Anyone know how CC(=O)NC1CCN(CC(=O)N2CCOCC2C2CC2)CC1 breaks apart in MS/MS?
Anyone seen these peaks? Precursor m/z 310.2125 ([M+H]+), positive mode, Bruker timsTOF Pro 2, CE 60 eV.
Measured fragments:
strong (>30%): 70.066 112.077
medium (5-30%): 96.082 126.092
weak (<5%): 92.050 98.061 113.106
Ion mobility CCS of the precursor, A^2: 178.2
